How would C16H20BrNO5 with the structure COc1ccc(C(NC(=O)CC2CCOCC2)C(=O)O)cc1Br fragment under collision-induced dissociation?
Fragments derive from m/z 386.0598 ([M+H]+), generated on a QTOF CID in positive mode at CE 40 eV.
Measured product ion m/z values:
83.050 61
108.058 15
127.076 3
149.025 12
164.047 100
213.986 14
214.971 22
242.965 66
Collision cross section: 184.0
